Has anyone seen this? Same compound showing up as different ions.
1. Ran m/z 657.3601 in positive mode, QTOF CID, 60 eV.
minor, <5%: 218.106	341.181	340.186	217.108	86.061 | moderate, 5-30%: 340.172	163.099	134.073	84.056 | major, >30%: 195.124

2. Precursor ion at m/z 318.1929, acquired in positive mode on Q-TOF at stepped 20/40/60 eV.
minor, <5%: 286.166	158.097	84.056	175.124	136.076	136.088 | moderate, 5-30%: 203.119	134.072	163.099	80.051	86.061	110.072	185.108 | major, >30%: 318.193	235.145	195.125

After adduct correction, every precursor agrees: 317.1854 from 657.3601 as [2M+Na]+; 317.1856 from 318.1929 as [M+H]+.
1. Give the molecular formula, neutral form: C16H23N5O2
2. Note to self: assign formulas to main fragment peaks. from the [2M+Na]+ precursor, 195.124 C9H15N4O+, 163.099 C8H11N4+, 134.073 C7H8N3+, 84.056 C3H6N3+
3. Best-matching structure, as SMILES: COC1CC(c2nc(C)n[nH]2)N(Cc2noc3c2CCCC3)C1
